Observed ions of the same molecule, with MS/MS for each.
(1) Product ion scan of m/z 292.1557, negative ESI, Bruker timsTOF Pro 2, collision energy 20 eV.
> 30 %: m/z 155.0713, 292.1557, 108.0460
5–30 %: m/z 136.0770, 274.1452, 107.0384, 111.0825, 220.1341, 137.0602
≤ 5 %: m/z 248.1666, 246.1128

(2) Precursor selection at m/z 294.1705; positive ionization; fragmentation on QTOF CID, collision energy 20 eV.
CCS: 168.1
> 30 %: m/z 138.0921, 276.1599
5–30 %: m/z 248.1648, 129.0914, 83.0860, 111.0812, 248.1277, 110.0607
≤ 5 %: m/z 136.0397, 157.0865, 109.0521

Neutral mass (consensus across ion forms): 293.1630 from 292.1557 as [M-H]-; 293.1632 from 294.1705 as [M+H]+
FORMULA: C16H23NO4
FRAGMENTS: from the [M-H]- precursor, 274.1452 C16H20NO3-, 155.0713 C8H11O3-, 136.0770 C8H10NO-, 108.0460 C6H6NO-, 107.0384 C6H5NO-
SMILES: CCOc1ccccc1NC(=O)CC(CC)(CC)C(=O)O
